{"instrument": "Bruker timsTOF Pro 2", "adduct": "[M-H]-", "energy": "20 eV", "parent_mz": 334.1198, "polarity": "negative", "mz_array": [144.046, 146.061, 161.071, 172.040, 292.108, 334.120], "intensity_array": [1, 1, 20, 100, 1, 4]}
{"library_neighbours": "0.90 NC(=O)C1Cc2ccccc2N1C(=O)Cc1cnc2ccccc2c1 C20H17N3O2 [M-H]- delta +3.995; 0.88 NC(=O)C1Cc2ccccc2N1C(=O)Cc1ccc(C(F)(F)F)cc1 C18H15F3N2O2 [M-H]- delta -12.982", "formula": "C19H17N3O3", "smiles": "NC(=O)C1Cc2ccccc2N1C(=O)Cc1ccc2c(c1)NC(=O)C2"}
